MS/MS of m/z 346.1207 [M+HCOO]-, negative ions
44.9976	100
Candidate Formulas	C9H24N3O4PS (-0.1 ppm), C16H16FN3O2 (-0.5 ppm), C7H18F2N7O2P (-0.9 ppm), C17H20NO2P (-2.2 ppm), C12H25Cl2NO3 (+4.5 ppm); 18 CHNOPSFCl formulas within 5 ppm
Formula	C16H16FN3O2
Smiles	c1(=O)c(C#N)cn(CC)c2cc(N3CCOCC3)c(F)cc12
Instrument	Orbitrap ID-X
Collision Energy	NCE 60
